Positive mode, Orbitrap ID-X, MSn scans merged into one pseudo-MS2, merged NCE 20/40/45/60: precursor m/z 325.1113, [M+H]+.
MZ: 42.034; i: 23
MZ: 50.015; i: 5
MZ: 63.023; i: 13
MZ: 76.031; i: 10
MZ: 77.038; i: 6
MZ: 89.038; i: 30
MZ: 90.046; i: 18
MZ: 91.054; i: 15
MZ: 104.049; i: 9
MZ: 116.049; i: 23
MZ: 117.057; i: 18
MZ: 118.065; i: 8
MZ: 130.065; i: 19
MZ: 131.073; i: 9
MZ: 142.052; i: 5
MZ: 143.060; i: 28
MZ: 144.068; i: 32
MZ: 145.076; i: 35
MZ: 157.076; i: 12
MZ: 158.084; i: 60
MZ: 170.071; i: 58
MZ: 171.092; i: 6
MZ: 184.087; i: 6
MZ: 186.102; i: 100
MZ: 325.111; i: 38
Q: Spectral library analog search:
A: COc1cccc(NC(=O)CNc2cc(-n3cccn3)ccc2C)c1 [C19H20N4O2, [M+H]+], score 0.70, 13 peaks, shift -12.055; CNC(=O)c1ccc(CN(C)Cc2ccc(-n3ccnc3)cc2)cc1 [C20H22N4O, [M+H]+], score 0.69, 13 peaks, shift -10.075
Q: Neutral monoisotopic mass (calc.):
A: 324.1045
Q: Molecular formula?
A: C17H16N4OS
Q: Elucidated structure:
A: CC(=NNC(=O)Cc1cccs1)c1ccc(-n2ccnc2)cc1
